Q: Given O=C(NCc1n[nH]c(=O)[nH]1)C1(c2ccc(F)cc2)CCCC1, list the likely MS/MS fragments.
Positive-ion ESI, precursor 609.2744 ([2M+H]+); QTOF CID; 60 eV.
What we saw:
98.036:0.02 | 109.045:0.24 C7H6F+ | 115.062:0.07 C3H7N4O+ | 163.092:1.00 C11H12F+.
CCS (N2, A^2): 244.3
